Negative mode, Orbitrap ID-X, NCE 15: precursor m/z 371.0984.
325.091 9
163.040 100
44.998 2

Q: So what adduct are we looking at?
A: [M+HCOO]-
Q: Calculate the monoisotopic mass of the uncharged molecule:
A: 326.1002
Q: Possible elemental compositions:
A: C15H18O8 (+0.1 ppm), C8H19Cl2F3N6 (+0.5 ppm), C9H16F6N4S (+0.6 ppm), C9H19N4O7P (+3.3 ppm), C16H19FO4S (+4.3 ppm); 34 CHNOPSFCl formulas within 5 ppm
Q: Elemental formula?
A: C15H18O8
Q: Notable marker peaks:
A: 163.040 = coumarate
Q: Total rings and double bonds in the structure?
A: 7
Q: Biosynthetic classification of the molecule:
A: Shikimates and Phenylpropanoids > Phenylpropanoids (C6-C3)
Q: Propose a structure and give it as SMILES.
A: O=C(O)C=Cc1ccc(OC2OC(CO)C(O)C(O)C2O)cc1
Q: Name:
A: 4-O-beta-D-glucosyl-4-coumaric acid
Q: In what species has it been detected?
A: Ribes rubrum, Ribes nigrum, Picea abies and 9 more
